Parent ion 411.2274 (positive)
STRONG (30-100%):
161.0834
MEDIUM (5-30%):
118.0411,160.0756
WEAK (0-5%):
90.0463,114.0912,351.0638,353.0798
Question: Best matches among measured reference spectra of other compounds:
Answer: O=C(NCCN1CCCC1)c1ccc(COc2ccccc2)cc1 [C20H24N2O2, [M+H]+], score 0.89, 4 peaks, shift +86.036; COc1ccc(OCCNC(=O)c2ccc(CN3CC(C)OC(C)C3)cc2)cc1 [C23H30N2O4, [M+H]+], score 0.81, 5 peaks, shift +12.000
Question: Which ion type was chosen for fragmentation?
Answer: [M+H]+
Question: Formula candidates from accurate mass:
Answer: C16H31F5N2O4 (-0.7 ppm), C24H30N2O4 (-1.1 ppm), C24H36ClFS (-2.2 ppm), C22H29F3N2O2 (+4.9 ppm); 40 CHNOPSFCl formulas within 5 ppm
Question: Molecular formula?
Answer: C24H30N2O4
Question: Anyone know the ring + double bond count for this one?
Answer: 11
Question: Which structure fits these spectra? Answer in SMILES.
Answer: CC1(C)Cc2cccc(OCc3ccc(C(=O)NCCN4CCOCC4)cc3)c2O1
Question: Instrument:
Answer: Orbitrap ID-X
Question: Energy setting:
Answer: 60% (normalized)
